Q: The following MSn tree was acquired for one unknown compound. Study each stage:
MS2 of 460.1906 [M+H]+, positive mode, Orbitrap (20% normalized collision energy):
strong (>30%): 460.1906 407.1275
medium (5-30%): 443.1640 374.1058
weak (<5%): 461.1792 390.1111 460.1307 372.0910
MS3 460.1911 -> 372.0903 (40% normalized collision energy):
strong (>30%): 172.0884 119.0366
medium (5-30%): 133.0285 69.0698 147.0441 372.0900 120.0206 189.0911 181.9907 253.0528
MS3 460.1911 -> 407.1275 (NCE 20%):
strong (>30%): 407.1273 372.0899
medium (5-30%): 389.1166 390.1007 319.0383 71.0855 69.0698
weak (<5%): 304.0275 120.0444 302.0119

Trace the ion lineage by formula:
C23H30N3O5S+ -(C4H12N2)-> C19H18NO5S+
C23H30N3O5S+ -(CH9O2)-> C22H21N3O3S+
Formula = C23H29N3O5S
Smiles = CC(C)CCOc1ccc(S(=O)(=O)Nc2ccc(C(=O)N3CCCC3)cc2)cc1C(N)=O
